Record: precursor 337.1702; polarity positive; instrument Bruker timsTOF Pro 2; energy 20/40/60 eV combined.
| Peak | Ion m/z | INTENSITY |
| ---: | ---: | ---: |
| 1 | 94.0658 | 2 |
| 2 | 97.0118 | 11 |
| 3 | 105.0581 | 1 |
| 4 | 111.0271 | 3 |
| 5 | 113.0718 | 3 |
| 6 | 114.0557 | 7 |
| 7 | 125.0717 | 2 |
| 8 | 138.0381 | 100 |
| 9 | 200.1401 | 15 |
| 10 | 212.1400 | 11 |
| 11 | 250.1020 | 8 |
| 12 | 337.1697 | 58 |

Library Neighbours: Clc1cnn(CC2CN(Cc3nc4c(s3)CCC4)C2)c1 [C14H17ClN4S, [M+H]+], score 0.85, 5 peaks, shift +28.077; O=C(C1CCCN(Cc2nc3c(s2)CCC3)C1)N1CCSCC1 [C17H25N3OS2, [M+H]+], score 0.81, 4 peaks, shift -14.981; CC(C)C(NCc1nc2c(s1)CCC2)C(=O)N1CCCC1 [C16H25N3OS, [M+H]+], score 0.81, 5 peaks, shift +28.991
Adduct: [M+H]+
Neutral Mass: 336.1620
Candidate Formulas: C16H24N4O2S (+2.8 ppm), C9H24F3N6O2P (-6.3 ppm), C15H28O6S (+6.7 ppm); 42 CHNOPSFCl formulas within 10 ppm
Formula: C16H24N4O2S
Fragments: 250.1020 C12H16N3OS+, 212.1400 C10H18N3O2+, 200.1401 C9H18N3O2+, 138.0381 C7H8NS+, 114.0557 C5H8NO2+
Smiles: O=C(N1CCOCC1)N1CCN(Cc2nc3c(s2)CCC3)CC1
